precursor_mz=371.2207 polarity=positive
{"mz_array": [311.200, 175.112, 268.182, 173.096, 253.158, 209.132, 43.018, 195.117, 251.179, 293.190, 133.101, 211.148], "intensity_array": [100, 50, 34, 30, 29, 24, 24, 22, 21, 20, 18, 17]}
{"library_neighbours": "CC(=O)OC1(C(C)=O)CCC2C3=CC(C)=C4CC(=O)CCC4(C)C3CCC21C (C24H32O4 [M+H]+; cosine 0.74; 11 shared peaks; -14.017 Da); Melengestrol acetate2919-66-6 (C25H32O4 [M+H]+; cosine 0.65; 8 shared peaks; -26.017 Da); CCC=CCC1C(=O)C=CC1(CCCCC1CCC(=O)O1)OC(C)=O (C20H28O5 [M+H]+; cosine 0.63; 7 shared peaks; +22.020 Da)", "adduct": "[M+H]+", "candidate_formulas": "C15H34N2O6S (-0.9 ppm), C16H27FN6O3 (+1.5 ppm), C23H30O4 (-2.7 ppm), C10H28FN10O2P (+4.3 ppm), C19H26N6O2 (+4.6 ppm); 23 CHNOPSFCl formulas within 5 ppm", "formula": "C23H30O4", "neutral_losses": "C2H4O2 (acetic acid) to 311.200", "rdbe": "9", "class": "Lipids and lipid-like molecules > Steroids and steroid derivatives > Pregnane steroids", "smiles": "C12C=C(C)C3=CC(=O)CCC3C1CCC1(C)C2CCC1(OC(C)=O)C(C)=O", "name": "Nomegestrol acetate", "instrument": "Orbitrap ID-X", "collision_energy": "merged NCE 20/30/60"}
